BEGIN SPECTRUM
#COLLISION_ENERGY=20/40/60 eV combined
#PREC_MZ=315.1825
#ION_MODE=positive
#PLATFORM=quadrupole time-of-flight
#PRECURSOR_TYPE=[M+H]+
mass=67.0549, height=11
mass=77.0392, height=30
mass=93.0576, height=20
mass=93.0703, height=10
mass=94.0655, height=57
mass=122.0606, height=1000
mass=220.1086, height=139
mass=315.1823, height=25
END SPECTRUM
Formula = C17H22N4O2
Smiles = C1(c2nnc(C)o2)CC12CCN(C(=O)c1c(C)ccn1C)CC2
